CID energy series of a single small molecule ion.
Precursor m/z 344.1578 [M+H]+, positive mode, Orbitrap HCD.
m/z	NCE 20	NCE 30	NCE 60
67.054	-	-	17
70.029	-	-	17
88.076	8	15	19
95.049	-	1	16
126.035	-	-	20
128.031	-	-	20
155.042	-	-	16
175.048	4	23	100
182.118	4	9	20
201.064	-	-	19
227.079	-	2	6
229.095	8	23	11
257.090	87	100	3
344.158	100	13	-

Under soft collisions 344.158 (C16H21F3N3O2+) leads; under hard collisions 175.048 (C7H6F3N2+) leads.
{"fragments": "257.090 C12H12F3N2O+, 229.095 C11H12F3N2+, 201.064 C9H8F3N2+, 182.118 C10H16NO2+, 175.048 C7H6F3N2+, 155.042 C7H5F2N2+, 128.031 C6H4F2N+, 95.049 C6H7O+", "formula": "C16H20F3N3O2", "name": "4-{1-[3-(trifluoromethyl)pyridin-2-yl]piperidine-4-carbonyl}morpholine", "smiles": "C(=O)(C1CCN(c2ncccc2C(F)(F)F)CC1)N1CCOCC1"}
